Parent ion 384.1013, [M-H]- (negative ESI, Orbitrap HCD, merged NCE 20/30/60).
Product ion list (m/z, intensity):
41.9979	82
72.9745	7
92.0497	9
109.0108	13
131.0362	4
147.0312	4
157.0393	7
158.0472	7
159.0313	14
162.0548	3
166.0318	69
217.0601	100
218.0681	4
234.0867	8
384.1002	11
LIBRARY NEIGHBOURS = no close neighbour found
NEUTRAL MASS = 385.1096
FORMULA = C19H19N3O4S
PRECURSOR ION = C19H18N3O4S-
FRAGMENTS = 217.0601 C11H9N2O3-; 166.0318 C8H8NOS-; 109.0108 C6H5S-; 92.0497 C6H6N-; 41.9979 CNO-
RDBE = 12
NAME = N-[4-(3-methoxyphenyl)-2,5-dioxo-1-piperazinyl]-2-(phenylsulfanyl)acetamide
SMILES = COc1cccc(N2CC(=O)N(NC(=O)CSc3ccccc3)CC2=O)c1
